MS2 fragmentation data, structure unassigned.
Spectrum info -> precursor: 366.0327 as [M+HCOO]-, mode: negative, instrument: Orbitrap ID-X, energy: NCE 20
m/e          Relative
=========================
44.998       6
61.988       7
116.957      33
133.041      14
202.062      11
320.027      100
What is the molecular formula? C14H12ClN3O2S. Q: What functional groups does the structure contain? amide, furan, thiophene, pyrazole, aryl chloride. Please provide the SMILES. O=C(NCCn1cc(-c2ccoc2)cn1)c1ccc(Cl)s1.
